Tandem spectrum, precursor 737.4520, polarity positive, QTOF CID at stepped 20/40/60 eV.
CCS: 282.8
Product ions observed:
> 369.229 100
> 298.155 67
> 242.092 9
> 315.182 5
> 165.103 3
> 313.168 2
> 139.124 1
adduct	[2M+H]+
neutral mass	368.2212
formula	C21H28N4O2
rdbe	10
smiles	CCC(C)n1ncc(C(=O)Nc2cc(C(=O)NCC3CC3)ccc2C)c1C
name	1-(butan-2-yl)-N-{5-[(cyclopropylmethyl)carbamoyl]-2-methylphenyl}-5-methyl-1H-pyrazole-4-carboxamide
